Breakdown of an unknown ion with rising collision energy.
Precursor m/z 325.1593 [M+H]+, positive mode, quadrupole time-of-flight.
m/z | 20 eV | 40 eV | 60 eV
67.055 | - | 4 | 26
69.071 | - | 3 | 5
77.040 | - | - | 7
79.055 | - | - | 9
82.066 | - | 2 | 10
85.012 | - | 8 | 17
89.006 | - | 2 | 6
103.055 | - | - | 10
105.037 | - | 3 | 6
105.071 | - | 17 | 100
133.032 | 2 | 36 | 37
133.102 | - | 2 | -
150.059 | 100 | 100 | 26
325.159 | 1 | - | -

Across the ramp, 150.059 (C5H12NO2S+) is the base peak at the low end and 105.071 (C8H9+) at the high end.
- Deduce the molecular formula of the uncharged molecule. C16H24N2O3S
- Molecular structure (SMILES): Cc1cccc(C(C)CNC(=O)NCC2CCCS2(=O)=O)c1
